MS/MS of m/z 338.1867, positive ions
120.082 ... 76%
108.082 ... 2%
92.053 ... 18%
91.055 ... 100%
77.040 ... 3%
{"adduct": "[M+H]+", "formula": "C20H23N3O2", "precursor_ion": "C20H24N3O2+", "fragments": "120.082 C8H10N+, 91.055 C7H7+", "name": "1-benzyl-N-[2-(6-methylpyridin-2-yl)ethyl]-5-oxopyrrolidine-3-carboxamide", "smiles": "Cc1cccc(CCNC(=O)C2CC(=O)N(Cc3ccccc3)C2)n1", "instrument": "Bruker timsTOF Pro 2", "collision_energy": "60 eV", "ccs": "178.2"}
